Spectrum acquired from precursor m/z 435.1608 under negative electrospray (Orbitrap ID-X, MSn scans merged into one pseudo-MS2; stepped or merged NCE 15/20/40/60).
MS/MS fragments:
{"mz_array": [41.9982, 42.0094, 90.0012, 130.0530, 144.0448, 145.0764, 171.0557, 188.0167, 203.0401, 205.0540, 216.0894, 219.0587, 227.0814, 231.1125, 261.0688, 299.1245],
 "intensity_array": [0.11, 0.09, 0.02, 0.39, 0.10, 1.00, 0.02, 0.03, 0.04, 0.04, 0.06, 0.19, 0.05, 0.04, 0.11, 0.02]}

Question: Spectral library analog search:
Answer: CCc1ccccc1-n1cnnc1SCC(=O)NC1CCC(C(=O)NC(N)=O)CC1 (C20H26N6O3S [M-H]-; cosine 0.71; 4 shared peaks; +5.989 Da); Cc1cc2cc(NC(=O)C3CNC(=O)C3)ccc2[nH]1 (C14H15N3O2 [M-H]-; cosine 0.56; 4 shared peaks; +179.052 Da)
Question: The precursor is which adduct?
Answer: [M-H]-
Question: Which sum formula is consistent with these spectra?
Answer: C22H24N6O2S
Question: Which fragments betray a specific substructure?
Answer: 41.9982 = cyanate
Question: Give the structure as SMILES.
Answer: c1(SCC(=O)NCCc2c[nH]c3cc(OC)ccc23)nnnn1-c1ccccc1CC
